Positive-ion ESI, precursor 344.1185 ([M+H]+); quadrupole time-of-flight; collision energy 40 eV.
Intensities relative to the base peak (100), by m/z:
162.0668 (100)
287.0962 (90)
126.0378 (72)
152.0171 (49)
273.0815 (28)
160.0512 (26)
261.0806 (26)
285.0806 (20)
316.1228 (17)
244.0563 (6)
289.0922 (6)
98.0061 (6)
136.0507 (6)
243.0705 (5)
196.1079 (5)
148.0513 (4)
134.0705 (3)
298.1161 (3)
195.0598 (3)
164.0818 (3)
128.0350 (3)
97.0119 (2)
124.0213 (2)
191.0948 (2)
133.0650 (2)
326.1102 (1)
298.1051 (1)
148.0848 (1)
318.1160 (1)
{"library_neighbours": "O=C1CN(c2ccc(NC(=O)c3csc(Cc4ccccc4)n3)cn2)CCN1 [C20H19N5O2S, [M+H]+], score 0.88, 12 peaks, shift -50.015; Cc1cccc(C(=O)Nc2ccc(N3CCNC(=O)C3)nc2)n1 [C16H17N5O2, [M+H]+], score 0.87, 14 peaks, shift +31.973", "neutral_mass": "343.1103", "formula": "C16H17N5O2S", "fragments": "287.0962 C14H15N4OS+; 273.0815 C13H13N4OS+; 162.0668 C8H8N3O+; 152.0171 C7H6NOS+; 126.0378 C6H8NS+", "smiles": "O=C1CN(c2ccc(NC(=O)c3csc(C4CC4)n3)cn2)CCN1"}
